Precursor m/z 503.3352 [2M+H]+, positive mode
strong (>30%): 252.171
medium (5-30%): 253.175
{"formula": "C13H21N3O2", "instrument": "Bruker timsTOF Pro 2", "collision_energy": "20 eV", "ccs": "247.9"}
